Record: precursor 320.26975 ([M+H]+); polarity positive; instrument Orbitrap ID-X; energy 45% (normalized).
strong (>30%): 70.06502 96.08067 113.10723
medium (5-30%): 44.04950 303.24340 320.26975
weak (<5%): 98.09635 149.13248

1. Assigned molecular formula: C19H33N3O
2. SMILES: CN(CC12CC3CC(CC(C3)C1)C2)C(=O)CN1CCC(N)CC1
